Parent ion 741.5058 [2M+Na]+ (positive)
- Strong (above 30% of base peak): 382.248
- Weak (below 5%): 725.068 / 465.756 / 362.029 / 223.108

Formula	C21H33N3O2
Instrument	Bruker timsTOF Pro 2
Collision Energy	60 eV
Ccs	283.1
